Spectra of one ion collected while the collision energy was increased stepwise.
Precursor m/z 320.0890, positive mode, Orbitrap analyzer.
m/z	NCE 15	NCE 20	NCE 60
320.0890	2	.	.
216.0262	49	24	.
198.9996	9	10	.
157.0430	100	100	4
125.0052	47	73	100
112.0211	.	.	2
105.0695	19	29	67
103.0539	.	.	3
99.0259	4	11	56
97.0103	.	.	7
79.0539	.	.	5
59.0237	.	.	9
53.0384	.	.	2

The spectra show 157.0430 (C6H9N2OS+) as the strongest signal at low energy, with 125.0052 (C6H5OS+) taking its place at high energy.
{"adduct": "[M+H]+", "formula": "C15H17N3OS2", "smiles": "c1(C(C)NC(=S)NNC(=O)c2csc(C)c2)ccccc1"}
